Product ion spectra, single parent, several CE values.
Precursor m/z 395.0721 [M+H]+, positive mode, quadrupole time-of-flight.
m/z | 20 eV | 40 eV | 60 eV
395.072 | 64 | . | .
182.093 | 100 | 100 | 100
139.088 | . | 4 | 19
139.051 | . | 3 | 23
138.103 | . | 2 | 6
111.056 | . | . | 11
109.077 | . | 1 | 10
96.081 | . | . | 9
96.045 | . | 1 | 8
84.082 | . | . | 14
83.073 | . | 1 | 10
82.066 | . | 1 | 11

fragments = 182.093 C8H12N3O2+; 139.088 C7H11N2O+; 139.051 C6H7N2O2+; 111.056 C5H7N2O+; 109.077 C6H9N2+; 84.082 C5H10N+; 82.066 C5H8N+
formula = C16H19BrN4O3
smiles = Cc1ccc(NC(=O)CN2CCCC(c3n[nH]c(=O)o3)C2)c(Br)c1
